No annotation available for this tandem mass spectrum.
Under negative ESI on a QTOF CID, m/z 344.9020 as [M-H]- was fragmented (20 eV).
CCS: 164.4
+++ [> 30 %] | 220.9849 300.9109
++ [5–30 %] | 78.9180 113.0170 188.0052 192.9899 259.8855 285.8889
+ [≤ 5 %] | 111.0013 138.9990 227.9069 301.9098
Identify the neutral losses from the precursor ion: CO2 (carbon dioxide) to 300.9109
Proposed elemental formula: C10H7BrN2O3S2
Structure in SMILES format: C(=O)(O)c1csc(CNC(=O)c2ccc(Br)s2)n1
Name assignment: 2-{[(5-bromothiophen-2-yl)formamido]methyl}-1,3-thiazole-4-carboxylic acid
